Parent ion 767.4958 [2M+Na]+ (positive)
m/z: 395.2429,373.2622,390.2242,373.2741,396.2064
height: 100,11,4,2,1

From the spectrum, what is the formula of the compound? C21H32N4O2
Precursor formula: C42H64N8NaO4+
Instrument: Bruker timsTOF Pro 2
CE: 20 eV
Collision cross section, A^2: 282.4
